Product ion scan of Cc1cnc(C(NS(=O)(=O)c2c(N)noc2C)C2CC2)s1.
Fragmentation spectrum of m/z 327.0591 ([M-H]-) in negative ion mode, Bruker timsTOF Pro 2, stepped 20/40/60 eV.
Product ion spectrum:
productMz = { 161.0023, 97.0411, 327.0600, 98.0068, 111.0200 };
RelativeIntensity = { 100, 20, 15, 7, 3 };
Collision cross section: 169.4
